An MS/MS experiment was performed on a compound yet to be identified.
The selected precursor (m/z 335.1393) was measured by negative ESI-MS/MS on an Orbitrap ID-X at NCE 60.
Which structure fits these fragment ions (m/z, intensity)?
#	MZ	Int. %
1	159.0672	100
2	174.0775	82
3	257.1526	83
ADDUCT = [M+Cl]-
FORMULA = C15H20N6O
SMILES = CC(=O)N1CCC(Nc2ccc3nnc(C4CC4)n3n2)CC1
